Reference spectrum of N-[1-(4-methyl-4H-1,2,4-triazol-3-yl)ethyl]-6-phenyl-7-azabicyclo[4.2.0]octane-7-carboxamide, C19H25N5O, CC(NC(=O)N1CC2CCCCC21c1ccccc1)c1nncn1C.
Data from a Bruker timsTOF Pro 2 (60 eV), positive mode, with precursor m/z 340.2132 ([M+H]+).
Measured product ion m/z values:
> 110.0716;100 = C5H8N3+
> 84.0558;70 = C3H6N3+
> 153.0773;9 = C6H9N4O+
> 91.0545;9 = C7H7+
> 129.0702;5 = C10H9+
> 69.0448;4 = C3H5N2+
> 82.0405;4 = C3H4N3+
> 128.0625;2 = C10H8+
